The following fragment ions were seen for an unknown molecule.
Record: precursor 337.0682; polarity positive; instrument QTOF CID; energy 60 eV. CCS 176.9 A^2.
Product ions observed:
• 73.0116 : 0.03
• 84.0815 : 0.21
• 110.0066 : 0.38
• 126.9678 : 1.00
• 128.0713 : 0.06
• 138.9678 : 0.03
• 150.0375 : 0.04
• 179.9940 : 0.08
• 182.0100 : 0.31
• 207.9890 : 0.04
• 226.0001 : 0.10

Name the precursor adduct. [M+H]+. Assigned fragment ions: 207.9890 C9H6NOS2+; 182.0100 C8H8NS2+; 179.9940 C8H6NS2+; 128.0713 C6H10NO2+; 110.0066 C5H4NS+; 84.0815 C5H10N+. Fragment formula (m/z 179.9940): C8H6NS2+. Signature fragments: 84.0815 = tetrahydropyridinium (piperidine type). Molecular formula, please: C15H16N2O3S2. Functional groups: carboxylic acid, amide, piperidine, thiophene, thiazole. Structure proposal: Cc1nc(-c2cccs2)sc1C(=O)N1CCCCC1C(=O)O.
